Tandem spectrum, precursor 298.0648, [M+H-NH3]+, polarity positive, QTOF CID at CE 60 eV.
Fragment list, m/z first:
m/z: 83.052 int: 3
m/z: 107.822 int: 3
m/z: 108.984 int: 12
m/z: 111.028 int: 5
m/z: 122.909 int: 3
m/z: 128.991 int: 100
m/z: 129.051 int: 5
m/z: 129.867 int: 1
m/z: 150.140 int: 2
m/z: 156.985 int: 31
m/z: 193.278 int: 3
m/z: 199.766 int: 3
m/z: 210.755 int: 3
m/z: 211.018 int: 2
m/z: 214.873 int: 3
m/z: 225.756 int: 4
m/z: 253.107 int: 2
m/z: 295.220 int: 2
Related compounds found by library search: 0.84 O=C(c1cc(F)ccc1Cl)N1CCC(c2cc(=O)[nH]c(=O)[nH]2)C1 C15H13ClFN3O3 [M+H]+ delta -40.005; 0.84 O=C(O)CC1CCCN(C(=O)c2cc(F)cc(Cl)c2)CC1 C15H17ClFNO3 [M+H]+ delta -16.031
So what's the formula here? C14H16ClFN2O3
Molecular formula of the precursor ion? C14H14ClFNO3+
Can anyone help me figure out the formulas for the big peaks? 156.985 C7H3ClFO+; 128.991 C6H3ClF+; 108.984 C6H2Cl+
Translate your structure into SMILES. c1cc(Cl)c(F)cc1C(=O)N1CCCC1(COC)C(N)=O
Identify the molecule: 1-(4-chloro-3-fluorobenzoyl)-2-(methoxymethyl)pyrrolidine-2-carboxamide
